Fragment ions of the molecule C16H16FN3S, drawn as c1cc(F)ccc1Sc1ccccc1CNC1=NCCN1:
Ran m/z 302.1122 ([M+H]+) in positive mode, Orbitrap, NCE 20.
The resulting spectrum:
{"peakList": [[302.113, 100], [217.049, 15], [215.033, 17], [62.018, 3]]}
